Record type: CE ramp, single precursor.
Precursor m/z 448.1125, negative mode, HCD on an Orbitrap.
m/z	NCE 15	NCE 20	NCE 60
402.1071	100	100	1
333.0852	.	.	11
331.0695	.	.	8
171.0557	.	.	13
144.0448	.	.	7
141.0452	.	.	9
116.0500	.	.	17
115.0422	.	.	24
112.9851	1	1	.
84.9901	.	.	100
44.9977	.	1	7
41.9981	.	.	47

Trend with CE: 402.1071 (C20H15F3N3O3-) dominant early, 84.9901 (CF3O-) dominant late.
Adduct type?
[M+HCOO]-
What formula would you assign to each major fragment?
402.1071 C20H15F3N3O3-, 333.0852 C17H12F3N2O2-, 171.0557 C10H7N2O-, 116.0500 C8H6N-, 115.0422 C8H5N-, 84.9901 CF3O-, 41.9981 CNO-
Neutral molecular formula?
C20H16F3N3O3
Structure, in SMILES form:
O=C1NCCN(C(=O)c2ccc3cc[nH]c3c2)C1c1ccc(OC(F)(F)F)cc1
